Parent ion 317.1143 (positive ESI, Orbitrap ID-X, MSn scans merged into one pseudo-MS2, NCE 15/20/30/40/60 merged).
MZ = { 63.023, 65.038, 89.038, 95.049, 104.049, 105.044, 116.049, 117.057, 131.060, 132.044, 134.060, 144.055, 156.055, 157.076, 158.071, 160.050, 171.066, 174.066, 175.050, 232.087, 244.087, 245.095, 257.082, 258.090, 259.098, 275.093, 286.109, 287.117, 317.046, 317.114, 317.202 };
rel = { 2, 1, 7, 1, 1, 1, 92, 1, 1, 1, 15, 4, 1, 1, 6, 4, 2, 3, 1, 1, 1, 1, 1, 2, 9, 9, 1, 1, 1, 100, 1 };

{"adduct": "[M+H]+", "formula": "C17H12N6O", "smiles": "n1c(-c2nonc2N)n(Cc2ccccc2C#N)c2ccccc12"}
